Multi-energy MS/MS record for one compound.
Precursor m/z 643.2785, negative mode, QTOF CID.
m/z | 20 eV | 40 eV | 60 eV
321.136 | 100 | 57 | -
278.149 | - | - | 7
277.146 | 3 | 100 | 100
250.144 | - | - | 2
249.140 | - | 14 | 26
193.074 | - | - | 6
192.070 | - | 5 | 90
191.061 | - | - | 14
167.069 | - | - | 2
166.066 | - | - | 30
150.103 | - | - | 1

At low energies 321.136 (C18H17N4O2-) dominates the spectrum; 277.146 (C17H17N4-) does so at high energies.
Adduct: [2M-H]-
Fragments: 321.136 C18H17N4O2-, 277.146 C17H17N4-, 166.066 C12H8N-
Formula: C18H18N4O2
Smiles: CC(C)(C)n1cc(C=Cc2cc(C(=O)O)c3ccccc3n2)nn1
